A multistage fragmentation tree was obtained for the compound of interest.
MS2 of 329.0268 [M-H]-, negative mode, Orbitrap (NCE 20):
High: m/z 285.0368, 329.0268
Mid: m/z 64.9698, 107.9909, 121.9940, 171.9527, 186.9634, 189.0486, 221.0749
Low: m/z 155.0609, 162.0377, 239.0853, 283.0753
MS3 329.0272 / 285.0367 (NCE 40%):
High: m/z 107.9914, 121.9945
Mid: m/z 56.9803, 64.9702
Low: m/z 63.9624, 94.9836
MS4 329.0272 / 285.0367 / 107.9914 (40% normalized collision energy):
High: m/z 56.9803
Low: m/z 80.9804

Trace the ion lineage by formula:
C12H13N2O5S2-, minus CO2 gives C11H13N2O3S2-, minus C6H11NO3S gives C5H2NS-
1. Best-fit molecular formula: C12H14N2O5S2
2. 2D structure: COC1(C(=O)O)CCN(S(=O)(=O)c2ccc(C#N)s2)CC1
